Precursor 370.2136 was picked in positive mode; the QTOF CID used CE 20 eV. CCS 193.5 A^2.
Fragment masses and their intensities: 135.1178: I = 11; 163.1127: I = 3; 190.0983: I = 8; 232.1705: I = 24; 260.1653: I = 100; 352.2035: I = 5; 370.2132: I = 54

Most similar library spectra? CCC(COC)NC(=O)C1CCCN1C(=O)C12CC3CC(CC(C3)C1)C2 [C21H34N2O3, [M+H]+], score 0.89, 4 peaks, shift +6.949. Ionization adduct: [M+H]+. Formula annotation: C21H27N3O3. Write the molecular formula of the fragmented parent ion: C21H28N3O3+. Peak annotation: 352.2035 C21H26N3O2+, 260.1653 C16H22NO2+, 232.1705 C15H22NO+, 190.0983 C10H12N3O+, 163.1127 C11H15O+, 135.1178 C10H15+. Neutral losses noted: H2O (water) to 352.2035. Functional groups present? amide; pyridine; pyrrolidine. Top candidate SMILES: O=C(Nc1cnccc1O)C1CCCN1C(=O)C12CC3CC(CC(C3)C1)C2. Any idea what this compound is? 1-(adamantane-1-carbonyl)-N-(4-hydroxypyridin-3-yl)pyrrolidine-2-carboxamide.
